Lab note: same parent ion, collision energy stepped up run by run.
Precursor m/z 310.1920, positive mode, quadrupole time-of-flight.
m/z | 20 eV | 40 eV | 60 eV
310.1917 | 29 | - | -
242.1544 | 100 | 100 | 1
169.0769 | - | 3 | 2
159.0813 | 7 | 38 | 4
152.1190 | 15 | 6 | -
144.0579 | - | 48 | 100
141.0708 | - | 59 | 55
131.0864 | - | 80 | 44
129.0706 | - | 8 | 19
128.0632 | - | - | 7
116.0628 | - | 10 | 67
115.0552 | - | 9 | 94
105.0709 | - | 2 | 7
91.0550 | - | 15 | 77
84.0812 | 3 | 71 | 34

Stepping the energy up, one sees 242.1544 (C16H20NO+) lose its lead to 144.0579 (C8H6N3+).
Adduct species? [M+H]+
Assigned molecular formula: C19H23N3O
Structure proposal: Cc1cccc(C2CC2C(=O)N2CCCC2Cn2cccn2)c1
Compound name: 1-({1-[2-(3-methylphenyl)cyclopropanecarbonyl]pyrrolidin-2-yl}methyl)-1H-pyrazole
